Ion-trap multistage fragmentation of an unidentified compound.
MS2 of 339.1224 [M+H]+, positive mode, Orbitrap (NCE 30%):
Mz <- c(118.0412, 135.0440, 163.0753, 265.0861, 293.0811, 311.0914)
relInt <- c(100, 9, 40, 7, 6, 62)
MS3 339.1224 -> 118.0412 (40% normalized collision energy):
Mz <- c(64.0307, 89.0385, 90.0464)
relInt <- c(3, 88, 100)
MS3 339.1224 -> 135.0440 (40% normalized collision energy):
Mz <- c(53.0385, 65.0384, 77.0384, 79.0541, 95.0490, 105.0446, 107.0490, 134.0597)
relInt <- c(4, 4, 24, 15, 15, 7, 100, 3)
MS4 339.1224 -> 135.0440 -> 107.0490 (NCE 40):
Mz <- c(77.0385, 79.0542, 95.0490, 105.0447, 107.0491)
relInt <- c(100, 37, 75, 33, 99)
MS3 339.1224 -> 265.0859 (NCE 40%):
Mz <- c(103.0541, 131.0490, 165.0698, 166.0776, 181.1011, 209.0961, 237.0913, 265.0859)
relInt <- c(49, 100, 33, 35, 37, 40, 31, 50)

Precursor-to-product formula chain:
C20H19O5+ -(C12H13O4)-> C8H6O+
C20H19O5+ -(C12H12O3)-> C8H7O2+ -(CO)-> C7H7O+
C20H19O5+ -(C3H6O2)-> C17H13O3+
- What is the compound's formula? C20H18O5
- SMILES: CCOC(=O)c1ccc(COc2ccc3c(C)cc(=O)oc3c2)cc1
